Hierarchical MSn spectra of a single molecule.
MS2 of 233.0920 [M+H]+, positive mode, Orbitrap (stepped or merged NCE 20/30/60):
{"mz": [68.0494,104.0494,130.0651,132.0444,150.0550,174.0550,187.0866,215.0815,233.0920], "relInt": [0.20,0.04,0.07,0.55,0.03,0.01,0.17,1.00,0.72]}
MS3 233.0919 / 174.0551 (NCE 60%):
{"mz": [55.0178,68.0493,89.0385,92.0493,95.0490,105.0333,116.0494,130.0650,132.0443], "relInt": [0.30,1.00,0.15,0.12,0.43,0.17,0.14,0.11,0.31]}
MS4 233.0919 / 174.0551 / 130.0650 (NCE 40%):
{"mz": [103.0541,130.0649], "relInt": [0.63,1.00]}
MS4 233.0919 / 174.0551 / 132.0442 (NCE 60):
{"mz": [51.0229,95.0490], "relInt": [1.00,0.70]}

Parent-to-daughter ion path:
C12H13N2O3+, minus C2H5NO gives C10H8NO2+, minus CO2 gives C9H8N+
C12H13N2O3+, minus C2H5NO gives C10H8NO2+, minus C2H2O gives C8H6NO+
- Chemical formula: C12H12N2O3
- SMILES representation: Cn1c(CCC(=O)O)nc2ccccc2c1=O
